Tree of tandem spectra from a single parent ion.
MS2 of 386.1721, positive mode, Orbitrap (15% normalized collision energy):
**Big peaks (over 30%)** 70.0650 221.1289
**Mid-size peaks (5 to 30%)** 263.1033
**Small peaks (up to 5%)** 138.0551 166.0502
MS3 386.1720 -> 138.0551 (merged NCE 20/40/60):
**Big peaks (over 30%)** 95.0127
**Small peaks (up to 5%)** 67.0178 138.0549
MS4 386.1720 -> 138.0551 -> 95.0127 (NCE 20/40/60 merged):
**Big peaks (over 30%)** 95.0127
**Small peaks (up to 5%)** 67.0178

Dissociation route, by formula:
C20H24N3O5+ -(C13H16N2O3)-> C7H8NO2+ -(C2H5N)-> C5H3O2+
Q: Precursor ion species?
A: [M+H]+
Q: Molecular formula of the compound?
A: C20H23N3O5
Q: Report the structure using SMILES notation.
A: COc1ccc(NC(=O)C2CCCN2C(=O)C(C)NC(=O)c2ccco2)cc1
